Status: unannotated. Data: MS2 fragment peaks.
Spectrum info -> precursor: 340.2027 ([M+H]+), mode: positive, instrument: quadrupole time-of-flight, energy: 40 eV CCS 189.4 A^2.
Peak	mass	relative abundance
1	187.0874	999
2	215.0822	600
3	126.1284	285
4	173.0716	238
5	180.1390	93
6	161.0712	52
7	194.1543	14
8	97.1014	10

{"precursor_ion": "C20H26N3O2+", "fragments": "215.0822 C12H11N2O2+, 187.0874 C11H11N2O+, 180.1390 C11H18NO+, 173.0716 C10H9N2O+, 126.1284 C8H16N+", "formula": "C20H25N3O2", "smiles": "O=C(CCCc1nc2ccccc2c(=O)[nH]1)N1CCC(CC2CC2)C1"}
